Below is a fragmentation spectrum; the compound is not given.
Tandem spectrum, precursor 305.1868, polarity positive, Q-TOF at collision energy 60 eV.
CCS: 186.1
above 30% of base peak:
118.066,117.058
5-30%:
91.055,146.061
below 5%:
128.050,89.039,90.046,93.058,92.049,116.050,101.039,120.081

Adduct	[M+H]+
Fragments	146.061 C9H8NO+, 118.066 C8H8N+, 117.058 C8H7N+, 91.055 C7H7+
Formula	C17H24N2O3
Groups	ester, amide, methoxy, pyridine
Smiles	CCC(CC)C(NC(=O)C1CC1c1cccnc1)C(=O)OC
